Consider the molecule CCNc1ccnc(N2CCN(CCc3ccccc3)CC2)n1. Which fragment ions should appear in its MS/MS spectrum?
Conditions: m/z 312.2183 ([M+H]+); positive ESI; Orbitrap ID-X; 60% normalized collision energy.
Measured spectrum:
69.0444 <0.047>; 70.0648 <0.135> "C4H8N+"; 81.0695 <0.053> "C6H9+"; 95.0601 <0.051> "C5H7N2+"; 105.0696 <0.249> "C8H9+"; 135.0802 <0.040>; 137.0821 <0.193> "C6H9N4+"; 150.0900 <0.042> "C7H10N4+"; 160.1120 <0.084> "C11H14N+"; 163.0978 <0.038> "C8H11N4+"; 165.1135 <1.000> "C8H13N4+"; 191.1292 <0.096> "C10H15N4+"
